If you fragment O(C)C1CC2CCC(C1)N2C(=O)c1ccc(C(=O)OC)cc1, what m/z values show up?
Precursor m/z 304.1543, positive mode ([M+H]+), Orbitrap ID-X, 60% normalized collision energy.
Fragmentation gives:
163.0385:100 (C9H7O3+)|68.0491:67 (C4H6N+)|91.0538:27 (C7H7+)|93.0695:16 (C7H9+)|67.0538:11 (C5H7+)|123.0800:10 (C8H11O+)|135.0436:9 (C8H7O2+)|95.0487:9 (C6H7O+)
